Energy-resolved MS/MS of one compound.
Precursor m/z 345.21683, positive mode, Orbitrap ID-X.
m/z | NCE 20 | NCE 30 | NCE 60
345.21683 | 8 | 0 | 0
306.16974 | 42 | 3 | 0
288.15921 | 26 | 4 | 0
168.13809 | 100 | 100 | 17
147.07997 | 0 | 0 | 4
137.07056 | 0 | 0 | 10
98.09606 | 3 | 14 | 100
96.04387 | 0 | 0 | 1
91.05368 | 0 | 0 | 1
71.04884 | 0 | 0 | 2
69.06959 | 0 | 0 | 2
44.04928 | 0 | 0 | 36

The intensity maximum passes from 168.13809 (C10H18NO+) at low energy to 98.09606 (C6H12N+) at high energy.
The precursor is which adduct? [M+H]+
Determine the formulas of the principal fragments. 288.15921 C17H22NO3+, 168.13809 C10H18NO+, 98.09606 C6H12N+, 44.04928 C2H6N+
Write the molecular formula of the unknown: C20H28N2O3
Suggested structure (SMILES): CCCC(=O)N1CCCC(COc2ccc(C(=O)NC3CC3)cc2)C1
Known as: 4-[(1-BUTANOYLPIPERIDIN-3-YL)METHOXY]-N-CYCLOPROPYLBENZAMIDE
